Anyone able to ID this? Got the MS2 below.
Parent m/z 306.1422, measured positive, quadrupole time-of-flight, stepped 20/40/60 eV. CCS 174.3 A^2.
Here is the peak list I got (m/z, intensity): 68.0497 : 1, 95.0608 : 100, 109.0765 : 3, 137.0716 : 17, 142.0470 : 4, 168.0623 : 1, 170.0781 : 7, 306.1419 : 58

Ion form [M+H]+; neutral M computed as 306.1422 - 1.0073 = 305.1349.
Accurate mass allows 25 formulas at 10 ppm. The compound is C16H17F2N3O (+3.1 ppm, 9 rings plus double bonds).
Annotated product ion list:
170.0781 C9H10F2N+, loss of C7H8N2O
142.0470 C7H6F2N+, loss of C9H12N2O
137.0716 C7H9N2O+, loss of C9H9F2N
95.0608 C5H7N2+, loss of C11H11F2NO
Substructure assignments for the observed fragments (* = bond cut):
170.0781 *N1CCCc2cc(F)cc(F)c21
137.0716 *C(=O)CCc1cnn(C)c1
95.0608 *Cc1cnn(C)c1
The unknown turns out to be 1-(6,8-difluoro-1,2,3,4-tetrahydroquinolin-1-yl)-3-(1-methyl-1H-pyrazol-4-yl)propan-1-one; its formula is C16H17F2N3O and its SMILES is Cn1cc(CCC(=O)N2CCCc3cc(F)cc(F)c32)cn1.
